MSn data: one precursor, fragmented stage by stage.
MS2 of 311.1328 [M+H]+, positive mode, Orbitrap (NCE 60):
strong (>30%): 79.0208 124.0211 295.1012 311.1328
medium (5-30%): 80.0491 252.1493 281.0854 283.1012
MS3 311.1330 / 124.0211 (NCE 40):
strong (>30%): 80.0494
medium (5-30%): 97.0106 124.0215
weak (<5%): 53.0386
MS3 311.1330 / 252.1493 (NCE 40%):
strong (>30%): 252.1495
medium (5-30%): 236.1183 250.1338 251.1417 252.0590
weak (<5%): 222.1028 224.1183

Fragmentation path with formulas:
C17H19N4S+, minus CHNS gives C16H18N3+
Formula	C17H18N4S
Name	N-(1,3-benzothiazol-2-yl)-4-ethyl-5,6,7,8-tetrahydroquinazolin-2-amine
Smiles	CCc1nc(Nc2nc3ccccc3s2)nc2c1CCCC2
